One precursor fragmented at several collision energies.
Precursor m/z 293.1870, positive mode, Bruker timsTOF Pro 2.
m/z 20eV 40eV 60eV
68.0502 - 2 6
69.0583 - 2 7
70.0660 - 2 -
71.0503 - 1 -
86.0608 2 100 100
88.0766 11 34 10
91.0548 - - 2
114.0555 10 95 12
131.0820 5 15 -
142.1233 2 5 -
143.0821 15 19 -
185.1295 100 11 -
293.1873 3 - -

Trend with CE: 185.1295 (C9H17N2O2+) dominant early, 86.0608 (C4H8NO+) dominant late.
- Note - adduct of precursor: [M+H]+
- What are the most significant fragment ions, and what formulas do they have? 185.1295 C9H17N2O2+, 143.0821 C6H11N2O2+, 131.0820 C5H11N2O2+, 114.0555 C5H8NO2+, 88.0766 C4H10NO+, 86.0608 C4H8NO+
- Give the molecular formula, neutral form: C16H24N2O3
- Enter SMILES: CCC(CNC(=O)N1CCCCO1)Oc1ccccc1C
